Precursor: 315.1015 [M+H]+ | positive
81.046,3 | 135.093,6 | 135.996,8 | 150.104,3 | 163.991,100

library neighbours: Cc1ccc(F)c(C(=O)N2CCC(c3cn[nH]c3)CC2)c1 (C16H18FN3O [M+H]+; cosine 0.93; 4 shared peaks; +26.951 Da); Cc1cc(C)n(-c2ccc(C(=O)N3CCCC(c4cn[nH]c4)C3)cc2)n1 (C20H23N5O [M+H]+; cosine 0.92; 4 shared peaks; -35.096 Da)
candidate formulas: C14H14N6OS (-2.4 ppm), C16H15ClN4O (+2.5 ppm), C15H20Cl2N2O (-3.3 ppm), C11H23O6PS (-3.4 ppm), C9H12ClFN10 (+7.4 ppm); 62 CHNOPSFCl formulas within 10 ppm
formula: C16H15ClN4O
precursor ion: C16H16ClN4O+
rdbe: 11
smiles: N#Cc1ccc(Cl)c(C(=O)N2CCCC(c3ccn[nH]3)C2)c1
instrument: Bruker timsTOF Pro 2
collision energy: 40 eV
ccs: 172.6
